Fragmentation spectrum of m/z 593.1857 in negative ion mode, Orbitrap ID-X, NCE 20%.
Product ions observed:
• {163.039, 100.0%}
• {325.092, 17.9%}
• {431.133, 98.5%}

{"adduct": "[M-H]-", "neutral_mass": "594.1949", "formula": "C28H34O14", "fragments": "431.133 C22H23O9-, 325.092 C15H17O8-, 163.039 C9H7O3-", "diagnostic_ions": "163.039 = coumarate", "name": "Shancigusin I", "smiles": "O=C(C=Cc1ccc(OC2OC(CO)C(O)C(O)C2O)cc1)OCc1ccc(OC2OC(CO)C(O)C(O)C2O)cc1"}
